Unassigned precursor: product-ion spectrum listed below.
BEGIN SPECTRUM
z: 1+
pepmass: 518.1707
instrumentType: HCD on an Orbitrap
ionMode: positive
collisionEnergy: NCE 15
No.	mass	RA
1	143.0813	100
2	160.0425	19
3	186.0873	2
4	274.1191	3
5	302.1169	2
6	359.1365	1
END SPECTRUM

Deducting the [M+H]+ adduct from the precursor gives 518.1707 - 1.0073 = 517.1634 Da.
Mass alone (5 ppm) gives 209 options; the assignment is C23H27N5O7S, error +0.6 ppm, RDBE 13.
Fragment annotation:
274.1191 C14H16N3O3+, loss of C9H12N2O4S
160.0425 C6H10NO2S+, loss of C17H18N4O5
143.0813 C6H11N2O2+, loss of C17H17N3O5S
Substructure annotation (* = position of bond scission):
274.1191 *C(NC(=O)N1CCN(CC)C(=O)C1=O)c1ccccc1
160.0425 *C1SC(C)(C)C(C(=O)O)N1*
143.0813 *N1CCN(CC)C(=O)C1=O
Pretty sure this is piperacillin, C23H27N5O7S, SMILES CCN1CCN(C(=O)NC(C(=O)NC2C(=O)N3C2SC(C)(C)C3C(=O)O)c2ccccc2)C(=O)C1=O.
